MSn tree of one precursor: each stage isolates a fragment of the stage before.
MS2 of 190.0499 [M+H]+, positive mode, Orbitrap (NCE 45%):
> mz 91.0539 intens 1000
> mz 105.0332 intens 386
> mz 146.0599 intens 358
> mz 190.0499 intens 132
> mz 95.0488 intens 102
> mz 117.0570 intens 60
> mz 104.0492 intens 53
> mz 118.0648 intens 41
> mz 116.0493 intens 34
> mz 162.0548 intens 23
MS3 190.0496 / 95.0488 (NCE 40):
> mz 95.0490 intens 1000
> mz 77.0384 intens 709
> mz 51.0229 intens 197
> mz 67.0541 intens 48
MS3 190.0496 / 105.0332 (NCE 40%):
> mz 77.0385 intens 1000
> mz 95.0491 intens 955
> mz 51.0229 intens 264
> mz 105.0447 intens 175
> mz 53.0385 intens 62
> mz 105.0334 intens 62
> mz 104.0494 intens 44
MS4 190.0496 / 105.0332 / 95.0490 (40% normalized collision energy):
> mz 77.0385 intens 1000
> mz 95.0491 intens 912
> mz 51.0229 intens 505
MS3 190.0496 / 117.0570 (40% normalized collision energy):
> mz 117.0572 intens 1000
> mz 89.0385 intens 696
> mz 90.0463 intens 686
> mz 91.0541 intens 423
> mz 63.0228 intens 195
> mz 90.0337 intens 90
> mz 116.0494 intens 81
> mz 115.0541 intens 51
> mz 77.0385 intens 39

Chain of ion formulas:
C10H8NO3+, minus C2HO3 gives C8H7N+
- Provide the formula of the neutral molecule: C10H7NO3
- Structural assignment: O=C(O)c1cnc(-c2ccccc2)o1
